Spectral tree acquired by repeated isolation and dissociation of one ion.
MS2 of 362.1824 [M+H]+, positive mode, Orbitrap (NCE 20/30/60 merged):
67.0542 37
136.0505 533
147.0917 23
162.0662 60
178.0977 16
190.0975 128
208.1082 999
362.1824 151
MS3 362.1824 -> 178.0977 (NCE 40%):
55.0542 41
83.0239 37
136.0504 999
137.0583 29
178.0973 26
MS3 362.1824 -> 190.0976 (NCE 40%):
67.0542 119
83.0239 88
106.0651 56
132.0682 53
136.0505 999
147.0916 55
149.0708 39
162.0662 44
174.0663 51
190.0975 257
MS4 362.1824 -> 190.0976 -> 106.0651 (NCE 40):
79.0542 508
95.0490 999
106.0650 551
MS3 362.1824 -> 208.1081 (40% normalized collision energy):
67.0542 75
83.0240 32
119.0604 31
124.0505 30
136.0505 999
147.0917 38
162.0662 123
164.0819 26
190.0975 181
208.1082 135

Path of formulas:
C17H24N5O4+ -(C8H12N2O3)-> C9H12N3O+
C17H24N5O4+ -(C7H12N2O3)-> C10H12N3O+ -(C3H4N2O)-> C7H8N+
C17H24N5O4+ -(C7H10N2O2)-> C10H14N3O2+
Molecular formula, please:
C17H23N5O4
SMILES:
CC(C)c1cc(NC(=O)C(=O)Nc2cc(C3CCCOC3)nn2C)no1
